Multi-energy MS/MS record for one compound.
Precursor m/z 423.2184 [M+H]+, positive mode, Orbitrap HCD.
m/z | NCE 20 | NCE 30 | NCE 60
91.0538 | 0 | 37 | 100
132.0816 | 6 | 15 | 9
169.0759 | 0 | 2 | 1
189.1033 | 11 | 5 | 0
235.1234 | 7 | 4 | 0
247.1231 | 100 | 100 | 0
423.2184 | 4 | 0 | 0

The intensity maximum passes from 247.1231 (C17H15N2+) at low energy to 91.0538 (C7H7+) at high energy.
Major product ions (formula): 247.1231 C17H15N2+; 189.1033 C8H14FN2O2+; 132.0816 C6H11FNO+; 91.0538 C7H7+. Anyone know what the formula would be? C24H27FN4O2. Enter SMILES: O=C(CN1CCC(F)(CO)C1)NCc1cn(Cc2ccccc2)nc1-c1ccccc1.
